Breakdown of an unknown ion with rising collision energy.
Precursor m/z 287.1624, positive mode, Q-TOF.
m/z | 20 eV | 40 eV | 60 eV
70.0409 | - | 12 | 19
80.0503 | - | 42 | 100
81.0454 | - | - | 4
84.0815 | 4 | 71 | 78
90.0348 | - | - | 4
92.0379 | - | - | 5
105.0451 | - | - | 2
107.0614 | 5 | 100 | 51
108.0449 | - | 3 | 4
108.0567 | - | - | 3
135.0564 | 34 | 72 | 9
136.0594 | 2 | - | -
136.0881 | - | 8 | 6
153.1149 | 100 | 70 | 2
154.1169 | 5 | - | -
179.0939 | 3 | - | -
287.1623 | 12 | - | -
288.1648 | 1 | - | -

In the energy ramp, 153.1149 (C7H13N4+) starts as the base peak and 80.0503 (C5H6N+) ends as it.
Which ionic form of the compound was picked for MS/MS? [M+H]+. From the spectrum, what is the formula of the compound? C14H18N6O. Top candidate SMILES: O=C(c1c[nH]nc1C1CC1)N1CCCCC1c1nnc[nH]1.
